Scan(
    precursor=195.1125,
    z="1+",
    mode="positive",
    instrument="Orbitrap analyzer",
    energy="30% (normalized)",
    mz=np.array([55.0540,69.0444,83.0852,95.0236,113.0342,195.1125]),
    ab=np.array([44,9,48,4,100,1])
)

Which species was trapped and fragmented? [M+H]+. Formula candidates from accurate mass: C10H14N2O2 (-1.6 ppm), C5H15ClN6 (+2.8 ppm). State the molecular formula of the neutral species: C10H14N2O2. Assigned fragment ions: 113.0342 C4H5N2O2+, 95.0236 C4H3N2O+, 83.0852 C6H11+, 69.0444 C3H5N2+, 55.0540 C4H7+. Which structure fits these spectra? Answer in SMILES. O=C(O)c1cnn(C2CCCCC2)c1.
